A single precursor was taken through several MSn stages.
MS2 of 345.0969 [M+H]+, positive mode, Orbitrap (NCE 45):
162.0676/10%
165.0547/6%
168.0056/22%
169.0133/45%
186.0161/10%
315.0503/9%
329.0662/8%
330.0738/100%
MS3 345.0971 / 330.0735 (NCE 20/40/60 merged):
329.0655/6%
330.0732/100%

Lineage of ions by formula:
C18H17O7+, minus CH3 gives C17H14O7+
Formula: C18H16O7
Smiles: COc1ccc(-c2cc(=O)c3c(O)c(OC)c(O)cc3o2)cc1OC
Name: Eupatilin
Main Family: Asteraceae
